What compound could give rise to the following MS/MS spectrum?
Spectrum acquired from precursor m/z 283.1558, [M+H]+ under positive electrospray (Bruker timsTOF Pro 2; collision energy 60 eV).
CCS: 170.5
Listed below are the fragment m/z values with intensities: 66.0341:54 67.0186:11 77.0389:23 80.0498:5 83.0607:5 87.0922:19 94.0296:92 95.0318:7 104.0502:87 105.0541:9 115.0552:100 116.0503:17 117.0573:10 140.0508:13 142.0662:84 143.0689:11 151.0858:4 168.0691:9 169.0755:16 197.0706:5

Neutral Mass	282.1481
Precursor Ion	C16H19N4O+
Fragments	169.0755 C11H9N2+, 168.0691 C11H8N2+, 140.0508 C10H6N+, 94.0296 C5H4NO+, 87.0922 C4H11N2+, 77.0389 C6H5+, 67.0186 C4H3O+, 66.0341 C4H4N+
Diagnostic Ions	77.0389 = phenyl
Formula	C16H18N4O
Rdbe	10
Groups	amide, secondary amine, benzene ring, piperazine, pyrimidine
Smiles	Cc1nc(-c2ccccc2)ncc1C(=O)N1CCNCC1
